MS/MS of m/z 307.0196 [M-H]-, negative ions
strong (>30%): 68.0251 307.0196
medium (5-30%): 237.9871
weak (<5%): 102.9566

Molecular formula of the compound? C12H13BrN4O. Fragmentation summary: 237.9871 C10H9BrNO-, 68.0251 C2H2N3-. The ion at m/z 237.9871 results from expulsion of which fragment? C2H3N3. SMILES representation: CC(CC(=O)Nc1ccc(Br)cc1)n1cncn1. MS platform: Orbitrap ID-X. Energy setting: 20% (normalized).
